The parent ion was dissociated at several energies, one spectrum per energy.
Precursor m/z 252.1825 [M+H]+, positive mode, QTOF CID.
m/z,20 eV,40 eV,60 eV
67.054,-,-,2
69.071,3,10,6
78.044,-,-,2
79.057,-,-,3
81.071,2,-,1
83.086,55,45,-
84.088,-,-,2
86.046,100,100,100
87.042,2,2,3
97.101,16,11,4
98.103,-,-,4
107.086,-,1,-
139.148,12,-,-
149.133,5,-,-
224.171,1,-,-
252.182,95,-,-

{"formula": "C12H21N5O", "smiles": "CCC(CC1CCCCC1)C(=O)Nc1nnn[nH]1", "name": "2-(cyclohexylmethyl)-N-(1H-1,2,3,4-tetrazol-5-yl)butanamide"}
